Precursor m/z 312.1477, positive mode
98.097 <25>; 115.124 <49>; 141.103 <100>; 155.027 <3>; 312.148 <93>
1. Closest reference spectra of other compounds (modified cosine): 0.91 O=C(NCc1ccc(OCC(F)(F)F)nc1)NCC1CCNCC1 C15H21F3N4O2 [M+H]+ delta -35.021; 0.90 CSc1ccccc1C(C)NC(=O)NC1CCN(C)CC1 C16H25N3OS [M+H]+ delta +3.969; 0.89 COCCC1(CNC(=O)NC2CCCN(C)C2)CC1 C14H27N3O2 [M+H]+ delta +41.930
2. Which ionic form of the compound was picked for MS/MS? [M+H]+
3. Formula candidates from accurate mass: C15H22ClN3O2 (+1.2 ppm), C13H18FN5O3 (+3.4 ppm), C13H21N5O2S (-3.8 ppm), C10H23Cl2N7 (+3.9 ppm), C13H27ClNO3P (-4.1 ppm); 30 CHNOPSFCl formulas within 10 ppm
4. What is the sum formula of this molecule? C15H22ClN3O2
5. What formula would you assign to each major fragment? 155.027 C8H8ClO+, 141.103 C7H13N2O+, 115.124 C6H15N2+, 98.097 C6H12N+
6. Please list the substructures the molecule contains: methoxy; tertiary amine; urea; benzene ring; pyrrolidine; aryl chloride
7. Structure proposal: COc1cc(Cl)ccc1CNC(=O)NCC1CCCN1C
8. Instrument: Bruker timsTOF Pro 2
9. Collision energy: 20 eV
10. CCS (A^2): 173.0
